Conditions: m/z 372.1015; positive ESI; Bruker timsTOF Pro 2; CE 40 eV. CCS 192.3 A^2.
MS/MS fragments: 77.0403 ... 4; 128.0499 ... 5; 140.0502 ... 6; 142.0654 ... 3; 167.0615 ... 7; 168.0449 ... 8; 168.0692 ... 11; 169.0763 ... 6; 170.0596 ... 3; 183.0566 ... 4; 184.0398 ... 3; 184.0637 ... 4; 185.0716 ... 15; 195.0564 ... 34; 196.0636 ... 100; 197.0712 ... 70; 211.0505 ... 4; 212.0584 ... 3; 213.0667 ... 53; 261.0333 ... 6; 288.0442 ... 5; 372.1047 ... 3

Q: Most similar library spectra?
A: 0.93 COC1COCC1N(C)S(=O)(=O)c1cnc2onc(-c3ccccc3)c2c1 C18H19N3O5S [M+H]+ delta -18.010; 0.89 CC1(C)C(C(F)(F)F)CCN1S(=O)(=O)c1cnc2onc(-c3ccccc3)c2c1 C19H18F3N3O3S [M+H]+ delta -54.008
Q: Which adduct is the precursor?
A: [M+H]+
Q: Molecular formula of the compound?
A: C18H17N3O4S
Q: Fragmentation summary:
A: 261.0333 C12H9N2O3S+, 197.0712 C12H9N2O+, 195.0564 C12H7N2O+, 169.0763 C11H9N2+, 167.0615 C11H7N2+
Q: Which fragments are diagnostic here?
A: 77.0403 = phenyl
Q: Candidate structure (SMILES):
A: O=S(=O)(c1cnc2onc(-c3ccccc3)c2c1)N1CC2(CCOC2)C1
